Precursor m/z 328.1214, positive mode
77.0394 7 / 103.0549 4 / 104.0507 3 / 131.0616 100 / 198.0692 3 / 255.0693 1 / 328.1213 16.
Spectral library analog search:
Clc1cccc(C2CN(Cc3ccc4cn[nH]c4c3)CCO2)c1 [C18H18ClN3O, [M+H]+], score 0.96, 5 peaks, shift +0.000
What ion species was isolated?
[M+H]+
Neutral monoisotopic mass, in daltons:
327.1138
Write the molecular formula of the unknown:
C18H18ClN3O
Which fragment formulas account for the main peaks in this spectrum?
103.0549 C8H7+, 77.0394 C6H5+
Hallmark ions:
77.0394 = phenyl
Name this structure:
6-{[2-(4-chlorophenyl)morpholin-4-yl]methyl}-1H-indazole
Structure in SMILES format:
c1cc(Cl)ccc1C1CN(Cc2ccc3cn[nH]c3c2)CCO1
Which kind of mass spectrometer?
Bruker timsTOF Pro 2
Energy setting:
stepped 20/40/60 eV
CCS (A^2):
184.2
